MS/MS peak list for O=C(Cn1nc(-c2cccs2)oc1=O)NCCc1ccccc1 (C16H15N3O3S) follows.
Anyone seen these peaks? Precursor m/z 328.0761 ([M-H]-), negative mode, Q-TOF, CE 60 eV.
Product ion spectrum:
(74.0029 0.713)
(80.9799 0.611)
(82.9965 0.872)
(97.0044 0.556)
(99.0197 0.370)
(107.9910 1.000)
(111.0187 0.044)
(111.0237 0.026)
(118.0631 0.055)
(118.0665 0.074)
(119.0484 0.056)
(203.0805 0.047)
CCS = 181.1
